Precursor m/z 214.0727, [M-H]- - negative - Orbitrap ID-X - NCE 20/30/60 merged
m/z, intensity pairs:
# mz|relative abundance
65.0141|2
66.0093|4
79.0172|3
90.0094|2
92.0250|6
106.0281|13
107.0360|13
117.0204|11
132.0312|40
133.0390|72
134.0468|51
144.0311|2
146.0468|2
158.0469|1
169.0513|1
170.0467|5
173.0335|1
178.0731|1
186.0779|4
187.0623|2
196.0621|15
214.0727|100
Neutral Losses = H2O (water) to 196.0621, CO (carbon monoxide) to 186.0779
Formula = C10H9N5O
Name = kinetin
Smiles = c1coc(CNc2ncnc3nc[nH]c23)c1
Reported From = Oryza sativa, Cocos nucifera
